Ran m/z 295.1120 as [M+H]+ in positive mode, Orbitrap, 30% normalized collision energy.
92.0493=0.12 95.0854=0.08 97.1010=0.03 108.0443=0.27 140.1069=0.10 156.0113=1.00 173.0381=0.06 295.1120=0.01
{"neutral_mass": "294.1038", "formula": "C14H18N2O3S", "smiles": "O=C(NS(=O)(=O)Cc1cccnc1)C1CCC2CC2C1"}
